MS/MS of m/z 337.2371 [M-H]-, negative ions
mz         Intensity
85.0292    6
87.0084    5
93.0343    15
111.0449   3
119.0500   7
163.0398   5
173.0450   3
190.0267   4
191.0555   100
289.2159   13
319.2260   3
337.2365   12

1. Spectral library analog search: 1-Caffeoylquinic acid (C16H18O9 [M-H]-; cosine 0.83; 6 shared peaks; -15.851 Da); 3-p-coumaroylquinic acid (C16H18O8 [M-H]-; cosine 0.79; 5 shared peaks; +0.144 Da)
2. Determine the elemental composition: C20H34O4
3. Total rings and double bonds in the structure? 4
4. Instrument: Orbitrap ID-X
5. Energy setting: 45% (normalized)
